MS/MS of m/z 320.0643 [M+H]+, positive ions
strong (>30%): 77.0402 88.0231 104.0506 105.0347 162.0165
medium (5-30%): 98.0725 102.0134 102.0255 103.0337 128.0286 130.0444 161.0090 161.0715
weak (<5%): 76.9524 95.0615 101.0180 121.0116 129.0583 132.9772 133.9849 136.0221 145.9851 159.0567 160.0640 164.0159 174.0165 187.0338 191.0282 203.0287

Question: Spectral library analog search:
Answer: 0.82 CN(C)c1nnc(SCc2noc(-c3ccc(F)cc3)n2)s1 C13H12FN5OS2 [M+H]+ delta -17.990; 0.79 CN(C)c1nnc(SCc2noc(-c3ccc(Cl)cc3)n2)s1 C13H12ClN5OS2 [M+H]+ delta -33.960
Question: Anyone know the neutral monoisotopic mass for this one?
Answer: 319.0562
Question: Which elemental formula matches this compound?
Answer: C13H13N5OS2
Question: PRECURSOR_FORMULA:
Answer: C13H14N5OS2+
Question: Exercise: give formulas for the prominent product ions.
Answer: 174.0165 C5H8N3S2+; 162.0165 C4H8N3S2+; 161.0715 C9H9N2O+; 130.0444 C4H8N3S+; 128.0286 C4H6N3S+; 102.0134 C2H4N3S+; 77.0402 C6H5+
Question: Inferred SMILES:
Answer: c1cccc(-c2nc(CSc3nnc(NCC)s3)no2)c1
Question: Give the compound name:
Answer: N-ethyl-5-{[(5-phenyl-1,2,4-oxadiazol-3-yl)methyl]sulfanyl}-1,3,4-thiadiazol-2-amine
Question: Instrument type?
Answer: Bruker timsTOF Pro 2
Question: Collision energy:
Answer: 40 eV
Question: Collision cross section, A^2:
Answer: 171.9
